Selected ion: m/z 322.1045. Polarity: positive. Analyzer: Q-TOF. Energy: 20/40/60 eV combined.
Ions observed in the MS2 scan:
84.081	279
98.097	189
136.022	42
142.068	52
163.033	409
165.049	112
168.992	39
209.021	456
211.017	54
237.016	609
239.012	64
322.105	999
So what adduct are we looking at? [M+H]+. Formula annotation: C15H19N3OS2. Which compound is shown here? 2-({5,6-dimethylthieno[2,3-d]pyrimidin-4-yl}sulfanyl)-1-(piperidin-1-yl)ethan-1-one. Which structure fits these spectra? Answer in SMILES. Cc1sc2ncnc(SCC(=O)N3CCCCC3)c2c1C.
